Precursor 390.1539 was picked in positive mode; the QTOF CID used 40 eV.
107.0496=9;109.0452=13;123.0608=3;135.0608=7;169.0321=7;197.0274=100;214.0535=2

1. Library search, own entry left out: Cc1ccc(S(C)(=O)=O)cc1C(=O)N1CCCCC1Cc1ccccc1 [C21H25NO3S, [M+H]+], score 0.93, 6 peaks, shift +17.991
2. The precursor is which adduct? [M+H]+
3. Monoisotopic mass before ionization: 389.1461
4. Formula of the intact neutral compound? C21H24FNO3S
5. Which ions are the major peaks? 197.0274 C9H9O3S+; 169.0321 C8H9O2S+; 135.0608 C9H8F+; 123.0608 C8H8F+; 109.0452 C7H6F+; 107.0496 C7H7O+
6. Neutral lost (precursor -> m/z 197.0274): C12H16FN
7. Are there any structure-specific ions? 109.0452 = fluorobenzyl
8. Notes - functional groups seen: amide, sulfone, benzene ring, pyrrolidine, aryl fluoride
9. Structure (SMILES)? Cc1ccc(S(C)(=O)=O)cc1C(=O)N1CCCC1(C)Cc1ccccc1F
